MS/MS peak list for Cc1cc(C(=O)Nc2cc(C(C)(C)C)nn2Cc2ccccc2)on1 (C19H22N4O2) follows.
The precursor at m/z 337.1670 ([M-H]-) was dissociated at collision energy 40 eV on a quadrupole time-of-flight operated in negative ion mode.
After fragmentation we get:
* 115.0545 -> 8.4
* 116.0501 -> 4.8
* 132.0565 -> 27.7
* 133.0641 -> 40.6
* 137.0957 -> 16.0
* 146.0726 -> 9.9
* 148.0875 -> 100.0
* 161.0955 -> 78.7
* 169.0768 -> 9.1
* 194.0710 -> 9.0
* 195.0797 -> 34.8
* 236.1188 -> 18.2
* 237.1266 -> 8.5
* 240.1509 -> 10.1
* 252.1505 -> 61.4
* 254.1299 -> 7.1
CCS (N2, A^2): 192.3
